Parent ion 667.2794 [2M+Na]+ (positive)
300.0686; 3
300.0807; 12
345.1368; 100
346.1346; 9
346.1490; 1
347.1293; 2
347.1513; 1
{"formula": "C15H22N4O2S", "rdbe": "7", "instrument": "Bruker timsTOF Pro 2", "collision_energy": "20 eV", "ccs": "258.3"}
